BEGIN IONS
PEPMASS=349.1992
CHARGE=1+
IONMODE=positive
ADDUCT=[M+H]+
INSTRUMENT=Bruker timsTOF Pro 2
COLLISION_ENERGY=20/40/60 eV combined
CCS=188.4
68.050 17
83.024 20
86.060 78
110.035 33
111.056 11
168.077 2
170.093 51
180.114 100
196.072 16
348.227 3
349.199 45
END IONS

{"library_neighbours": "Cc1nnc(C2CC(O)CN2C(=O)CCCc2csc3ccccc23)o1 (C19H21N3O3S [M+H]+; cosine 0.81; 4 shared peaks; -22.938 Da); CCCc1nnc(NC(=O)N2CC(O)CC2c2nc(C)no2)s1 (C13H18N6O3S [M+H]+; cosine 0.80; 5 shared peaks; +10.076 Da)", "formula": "C16H24N6O3", "fragments": "180.114 C9H14N3O+, 170.093 C7H12N3O2+, 86.060 C4H8NO+", "groups": "alcohol, urea, pyrrolidine, pyrazole", "smiles": "n1c(C)noc1C1CC(O)CN1C(=O)Nc1ccn(CCC(C)C)n1"}
